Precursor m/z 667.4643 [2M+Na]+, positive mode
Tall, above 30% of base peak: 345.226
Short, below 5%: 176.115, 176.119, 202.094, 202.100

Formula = C17H30N4O2
Precursor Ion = C34H60N8NaO4+
Fragments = 345.226 C17H30N4NaO2+
Smiles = CC(C)Cn1ccnc1CNC(=O)NCC1(O)CCCCCC1
Instrument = Bruker timsTOF Pro 2
Collision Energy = 20/40/60 eV combined
Ccs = 269.0
